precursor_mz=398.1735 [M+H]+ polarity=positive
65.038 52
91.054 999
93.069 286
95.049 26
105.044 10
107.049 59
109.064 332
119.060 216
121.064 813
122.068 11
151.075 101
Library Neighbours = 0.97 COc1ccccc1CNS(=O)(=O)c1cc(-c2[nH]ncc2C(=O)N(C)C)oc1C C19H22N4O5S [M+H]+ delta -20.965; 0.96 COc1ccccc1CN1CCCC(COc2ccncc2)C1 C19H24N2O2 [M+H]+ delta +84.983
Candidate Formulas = C20H24N5O2P (-1.4 ppm), C26H23NO3 (-4.0 ppm), C12H25F2N9S2 (+5.0 ppm); 52 CHNOPSFCl formulas within 5 ppm
Formula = C26H23NO3
Fragments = 121.064 C8H9O+, 109.064 C7H9O+, 91.054 C7H7+
Smiles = COc1ccccc1Cn1cc(C(=O)c2ccc(C)c(C)c2)c(=O)c2ccccc21
Instrument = Orbitrap ID-X
Collision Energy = NCE 60%
